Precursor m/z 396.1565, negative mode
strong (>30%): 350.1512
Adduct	[M+HCOO]-
Neutral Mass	351.1583
Formula	C20H21N3O3
Smiles	O=C1CCCN1CCC1CN(C(=O)c2cc[nH]c(=O)c2)c2ccccc21
Instrument	Orbitrap ID-X
Collision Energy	NCE 15
